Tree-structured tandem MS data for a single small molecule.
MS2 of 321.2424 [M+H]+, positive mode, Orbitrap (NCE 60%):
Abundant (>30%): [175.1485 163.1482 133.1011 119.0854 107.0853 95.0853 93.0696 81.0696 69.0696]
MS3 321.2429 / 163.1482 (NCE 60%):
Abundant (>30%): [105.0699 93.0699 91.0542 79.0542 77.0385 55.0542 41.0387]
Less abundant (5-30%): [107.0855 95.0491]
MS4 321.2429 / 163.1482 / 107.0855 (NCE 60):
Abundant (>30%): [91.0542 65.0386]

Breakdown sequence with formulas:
C20H33O3+, minus C8H14O3 gives C12H19+, minus C4H8 gives C8H11+
{"formula": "C20H32O3", "class": "Diterpenoids", "smiles": "CC1=CCC2C(C)(C)CCCC2(C)C12CCC(C)(CC(=O)O)O2", "name": "Grindelic acid", "reported_from": "Grindelia hirsutula, Grindelia squarrosa, Grindelia nana and 8 more"}
